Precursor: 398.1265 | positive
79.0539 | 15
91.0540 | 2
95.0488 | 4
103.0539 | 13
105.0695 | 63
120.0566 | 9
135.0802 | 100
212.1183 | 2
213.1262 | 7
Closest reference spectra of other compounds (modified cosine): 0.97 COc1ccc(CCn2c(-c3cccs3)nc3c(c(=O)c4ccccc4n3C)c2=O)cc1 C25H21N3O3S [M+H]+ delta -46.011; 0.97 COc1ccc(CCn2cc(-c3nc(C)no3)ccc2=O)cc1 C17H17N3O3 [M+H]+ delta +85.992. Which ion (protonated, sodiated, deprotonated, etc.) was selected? [M+H]+. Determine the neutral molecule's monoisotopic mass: 397.1193. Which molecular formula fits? C21H20ClN3O3. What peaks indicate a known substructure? 91.0540 = benzyl/tropylium. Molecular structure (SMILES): COc1ccc(CCN2CC3=C(C2=O)C(c2ccccc2Cl)NC(=O)N3)cc1. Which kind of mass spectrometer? Orbitrap ID-X. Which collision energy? NCE 60.
